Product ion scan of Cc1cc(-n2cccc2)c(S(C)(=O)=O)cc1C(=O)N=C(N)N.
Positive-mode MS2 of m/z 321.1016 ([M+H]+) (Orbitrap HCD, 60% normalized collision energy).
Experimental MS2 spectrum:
mz <- c(131.0733, 143.0732, 154.0654, 155.0732, 171.0683, 173.0298, 174.0377, 183.0684, 201.0248, 219.0355, 234.0592, 262.0538)
intensity <- c(5, 18, 42, 100, 15, 27, 6, 38, 36, 9, 14, 13)
